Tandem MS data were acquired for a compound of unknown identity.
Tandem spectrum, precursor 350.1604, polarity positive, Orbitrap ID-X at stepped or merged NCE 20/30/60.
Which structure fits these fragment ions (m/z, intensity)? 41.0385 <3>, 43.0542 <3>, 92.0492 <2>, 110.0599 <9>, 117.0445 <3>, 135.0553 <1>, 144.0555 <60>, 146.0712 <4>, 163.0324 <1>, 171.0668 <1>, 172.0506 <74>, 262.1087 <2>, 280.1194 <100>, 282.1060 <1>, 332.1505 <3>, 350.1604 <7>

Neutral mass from [M+H]+: 350.1604 - 1.0073 = 349.1531 Da.
Considering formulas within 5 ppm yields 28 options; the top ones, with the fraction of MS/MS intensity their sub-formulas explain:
C14H20ClN9 +0.3 ppm, 94%
C19H19N5O2 -2.2 ppm, 99%
C10H21FN9O2P -2.5 ppm, 77%
C11H21ClFN9O -3.0 ppm, 73%
m/z 332.1505: C19H18N5O+ (C19H19N5O2); unassigned (C14H20ClN9).
best_formula=C19H19N5O2 ppm_error=-2.2 rdbe=13
Fragment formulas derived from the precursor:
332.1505 C19H18N5O+, loss of water (H2O)
280.1194 C15H14N5O+, loss of C4H6O
172.0506 C9H6N3O+, loss of C10H14N2O
146.0712 C8H8N3+, loss of C11H12N2O2
144.0555 C8H6N3+, loss of C11H14N2O2
117.0445 C7H5N2+, loss of C12H15N3O2
Answer: C19H19N5O2, CC(C)C(=O)Nc1cccc(NC(=O)c2cccc(-c3ncn[nH]3)c2)c1
